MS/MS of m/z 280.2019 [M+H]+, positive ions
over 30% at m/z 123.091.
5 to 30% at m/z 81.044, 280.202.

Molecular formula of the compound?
C15H25N3O2
Major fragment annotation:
123.091 C7H11N2+; 81.044 C4H5N2+
Which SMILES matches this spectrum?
C(c1cnn(C(C)C)c1)N1CCCC(CCC(=O)O)C1
Which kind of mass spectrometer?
Orbitrap ID-X
CE:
20% (normalized)
